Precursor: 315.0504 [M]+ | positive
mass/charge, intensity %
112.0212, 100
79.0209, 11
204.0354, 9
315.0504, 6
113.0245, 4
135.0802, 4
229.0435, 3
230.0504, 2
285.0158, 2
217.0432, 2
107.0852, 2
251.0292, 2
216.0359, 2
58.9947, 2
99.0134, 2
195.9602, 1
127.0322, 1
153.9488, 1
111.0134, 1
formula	C15H13N3OS2
fragments	229.0435 C12H9N2OS+; 204.0354 C10H8N2OS+; 112.0212 C5H6NS+
smiles	O=C(NCCc1nccs1)c1cnc2c(S)cccc2c1
instrument	Orbitrap ID-X
collision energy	30% (normalized)
